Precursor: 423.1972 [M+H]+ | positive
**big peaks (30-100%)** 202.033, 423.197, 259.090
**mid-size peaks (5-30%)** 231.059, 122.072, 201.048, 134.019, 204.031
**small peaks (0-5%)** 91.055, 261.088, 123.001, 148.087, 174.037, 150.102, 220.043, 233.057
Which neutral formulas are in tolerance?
C17H30N2O10 (-0.3 ppm), C22H26N6OS (+2.5 ppm), C21H30N2O5S (+5.6 ppm); 149 CHNOPSFCl formulas within 10 ppm
Q: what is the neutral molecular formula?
C22H26N6OS
Precursor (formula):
C22H27N6OS+
Predicted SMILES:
O=C(NCCCN1CCN(c2ncccn2)CC1)c1csc(Cc2ccccc2)n1
Instrument:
Bruker timsTOF Pro 2
Collision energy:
20/40/60 eV combined
CCS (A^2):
211.7
